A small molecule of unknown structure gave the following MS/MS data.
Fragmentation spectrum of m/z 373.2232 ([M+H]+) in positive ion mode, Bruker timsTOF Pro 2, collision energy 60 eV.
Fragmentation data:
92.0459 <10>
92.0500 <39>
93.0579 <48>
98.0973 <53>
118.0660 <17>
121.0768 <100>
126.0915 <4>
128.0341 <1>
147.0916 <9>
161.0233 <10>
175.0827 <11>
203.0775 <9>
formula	C20H28N4O3
smiles	O=C(NCCCN1CCCCCC1=O)C1CC(=O)N(Cc2ccccn2)C1
